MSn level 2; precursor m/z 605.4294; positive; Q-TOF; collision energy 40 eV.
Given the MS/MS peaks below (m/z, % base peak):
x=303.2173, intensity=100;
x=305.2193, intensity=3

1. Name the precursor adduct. [2M+H]+
2. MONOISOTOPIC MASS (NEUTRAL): 302.2107
3. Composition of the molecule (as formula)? C17H26N4O
4. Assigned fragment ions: 303.2173 C17H27N4O+
